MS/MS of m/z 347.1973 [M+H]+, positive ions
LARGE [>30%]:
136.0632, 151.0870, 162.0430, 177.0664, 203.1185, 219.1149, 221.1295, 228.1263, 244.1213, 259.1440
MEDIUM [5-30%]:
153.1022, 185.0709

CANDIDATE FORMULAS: C19H26N2O4 (+2.2 ppm), C14H27ClN6O2 (+4.7 ppm), C18H29F2O2P (+7.8 ppm); 39 CHNOPSFCl formulas within 10 ppm
FORMULA: C19H26N2O4
FRAGMENTS: 221.1295 C12H17N2O2+, 177.0664 C9H9N2O2+, 162.0430 C8H6N2O2+, 151.0870 C8H11N2O+, 136.0632 C7H8N2O+
SMILES: CN1C(=O)C(C)(C)COc2ccc(NC(=O)CC3(O)CCCC3)cc21
INSTRUMENT: Bruker timsTOF Pro 2
COLLISION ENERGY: 40 eV
CCS: 197.0
